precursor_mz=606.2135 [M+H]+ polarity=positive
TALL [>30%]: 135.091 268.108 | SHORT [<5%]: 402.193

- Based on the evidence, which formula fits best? C32H27F4N5O3
- Fragment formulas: 402.193 C23H24N5O2+; 268.108 C15H14N3O2+; 135.091 C8H11N2+
- Elucidated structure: CCOc1ccc(-n2c(C(C)N(Cc3cccnc3)C(=O)Cc3ccc(F)c(C(F)(F)F)c3)nc3ncccc3c2=O)cc1
- Instrument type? Orbitrap ID-X
- Collision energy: 30% (normalized)
